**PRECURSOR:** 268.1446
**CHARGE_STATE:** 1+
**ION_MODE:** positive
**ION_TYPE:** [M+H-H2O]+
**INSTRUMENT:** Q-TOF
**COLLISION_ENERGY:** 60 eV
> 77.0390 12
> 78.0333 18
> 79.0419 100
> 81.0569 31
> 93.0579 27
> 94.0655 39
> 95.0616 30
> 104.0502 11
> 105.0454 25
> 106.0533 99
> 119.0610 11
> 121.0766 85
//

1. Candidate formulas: C16H19N3O2 (+0.6 ppm), C14H24NO3P (-5.2 ppm), C10H21F2N3O4 (-7.5 ppm), C11H25FNO4P (-9.2 ppm), C12H25ClFNO3 (-9.9 ppm); 23 CHNOPSFCl formulas within 10 ppm
2. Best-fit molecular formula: C16H19N3O2
3. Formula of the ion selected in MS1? C16H18N3O+
4. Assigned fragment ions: 121.0766 C7H9N2+, 106.0533 C6H6N2+, 94.0655 C6H8N+, 81.0569 C5H7N+, 79.0419 C5H5N+
5. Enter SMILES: Cc1ccc(CNC2CCCN(c3cccnc3)C2=O)o1
